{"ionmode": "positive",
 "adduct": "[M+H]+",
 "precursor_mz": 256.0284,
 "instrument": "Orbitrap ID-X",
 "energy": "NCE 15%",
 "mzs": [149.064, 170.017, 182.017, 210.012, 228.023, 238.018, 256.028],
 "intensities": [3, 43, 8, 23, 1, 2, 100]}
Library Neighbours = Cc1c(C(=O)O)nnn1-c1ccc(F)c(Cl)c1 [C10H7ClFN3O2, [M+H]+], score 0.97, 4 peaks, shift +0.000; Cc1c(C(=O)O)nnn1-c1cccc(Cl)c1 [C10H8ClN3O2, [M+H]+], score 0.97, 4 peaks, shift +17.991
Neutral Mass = 255.0211
Formula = C10H7ClFN3O2
Smiles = Cc1c(C(=O)O)nnn1-c1ccc(Cl)cc1F
